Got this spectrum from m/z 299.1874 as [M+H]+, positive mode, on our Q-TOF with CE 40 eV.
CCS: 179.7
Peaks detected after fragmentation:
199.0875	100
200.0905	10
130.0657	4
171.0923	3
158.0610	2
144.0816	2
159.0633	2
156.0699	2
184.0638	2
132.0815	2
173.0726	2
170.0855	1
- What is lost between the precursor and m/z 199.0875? C5H12N2
- Assigned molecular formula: C17H22N4O
- Notes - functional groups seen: amide; secondary amine; benzene ring; pyrrolidine; pyrazole
- SMILES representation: Cc1ccccc1-n1ncc(C(=O)N(C)C2CCNC2)c1C
